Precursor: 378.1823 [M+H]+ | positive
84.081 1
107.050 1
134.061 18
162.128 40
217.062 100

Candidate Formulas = C22H23N3O3 (+2.9 ppm), C18H27F3NO2P (+5.0 ppm), C15H30ClF2NO5 (-8.0 ppm); 71 CHNOPSFCl formulas within 10 ppm
Formula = C22H23N3O3
Fragments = 217.062 C11H9N2O3+; 162.128 C11H16N+
Groups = amide, methoxy, benzene ring, piperidine, pyrazole
Smiles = COc1ccc(-n2cc(O)c(C(=O)N3CCC(c4ccccc4)CC3)n2)cc1
Name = 1-(4-methoxyphenyl)-3-(4-phenylpiperidine-1-carbonyl)-1H-pyrazol-4-ol
Instrument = Bruker timsTOF Pro 2
Collision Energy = 40 eV
Ccs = 199.9
